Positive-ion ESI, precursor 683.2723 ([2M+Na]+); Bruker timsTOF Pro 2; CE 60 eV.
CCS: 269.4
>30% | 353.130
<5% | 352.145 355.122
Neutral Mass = 330.1413
Formula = C15H23FN2O3S
